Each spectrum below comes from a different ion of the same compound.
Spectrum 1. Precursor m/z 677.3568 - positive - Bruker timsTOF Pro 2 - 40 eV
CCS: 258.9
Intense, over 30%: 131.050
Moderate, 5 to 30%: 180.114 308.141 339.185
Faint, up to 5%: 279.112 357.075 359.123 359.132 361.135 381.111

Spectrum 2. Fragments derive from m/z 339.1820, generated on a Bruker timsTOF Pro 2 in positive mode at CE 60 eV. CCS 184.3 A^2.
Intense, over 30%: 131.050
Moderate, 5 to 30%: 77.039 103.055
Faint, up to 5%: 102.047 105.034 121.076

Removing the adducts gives 338.1748 from 677.3568 as [2M+H]+; 338.1747 from 339.1820 as [M+H]+.
1. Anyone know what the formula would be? C19H22N4O2
2. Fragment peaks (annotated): from the [M+H]+ precursor, 131.050 C9H7O+, 103.055 C8H7+, 77.039 C6H5+
3. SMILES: CN1C(=O)CC(CNCc2cc3ccccc3o2)C1c1cnn(C)c1
